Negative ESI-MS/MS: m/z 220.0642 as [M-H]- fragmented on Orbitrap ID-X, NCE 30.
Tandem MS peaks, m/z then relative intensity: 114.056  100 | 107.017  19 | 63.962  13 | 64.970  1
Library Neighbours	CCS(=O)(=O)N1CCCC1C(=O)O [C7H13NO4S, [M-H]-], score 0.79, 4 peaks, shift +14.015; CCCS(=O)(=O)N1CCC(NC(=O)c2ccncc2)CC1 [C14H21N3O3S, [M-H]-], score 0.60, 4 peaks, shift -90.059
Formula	C8H15NO4S
Fragments	114.056 C5H8NO2-, 107.017 C3H7O2S-, 63.962 O2S-
Smiles	CCCS(=O)(=O)N1CCCC1C(=O)O
